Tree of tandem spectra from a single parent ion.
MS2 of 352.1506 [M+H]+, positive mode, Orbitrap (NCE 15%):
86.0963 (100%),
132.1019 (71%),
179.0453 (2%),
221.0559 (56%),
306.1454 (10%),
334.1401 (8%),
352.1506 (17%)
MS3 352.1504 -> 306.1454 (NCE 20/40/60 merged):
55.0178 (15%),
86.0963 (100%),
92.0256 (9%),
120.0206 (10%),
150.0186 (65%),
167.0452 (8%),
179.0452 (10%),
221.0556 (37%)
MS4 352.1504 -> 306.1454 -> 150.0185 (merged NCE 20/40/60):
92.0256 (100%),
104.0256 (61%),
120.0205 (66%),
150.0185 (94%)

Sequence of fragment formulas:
C16H22N3O6+ -(CH2O2)-> C15H20N3O4+ -(C8H16N2O)-> C7H4NO3+
Question: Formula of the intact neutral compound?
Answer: C16H21N3O6
Question: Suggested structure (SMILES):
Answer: CC(C)CC(NC(=O)CCNC(=O)c1ccc([N+](=O)[O-])cc1)C(=O)O
Question: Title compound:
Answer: N-((4-nitrophenyl)carbonyl)-beta-alanylleucine
